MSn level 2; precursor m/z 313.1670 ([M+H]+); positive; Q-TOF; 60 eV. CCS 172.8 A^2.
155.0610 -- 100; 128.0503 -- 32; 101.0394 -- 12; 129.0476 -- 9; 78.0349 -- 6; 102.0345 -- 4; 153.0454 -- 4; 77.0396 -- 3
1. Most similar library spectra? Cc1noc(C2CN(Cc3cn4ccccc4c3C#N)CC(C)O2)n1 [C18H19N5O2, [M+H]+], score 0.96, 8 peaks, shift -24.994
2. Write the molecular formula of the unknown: C17H20N4O2
3. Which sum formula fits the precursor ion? C17H21N4O2+
4. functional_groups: amide; alcohol; tertiary amine; nitrile; pyridine; piperidine
5. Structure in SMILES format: N#Cc1c(CN2CCCC(O)(CC(N)=O)C2)cn2ccccc12
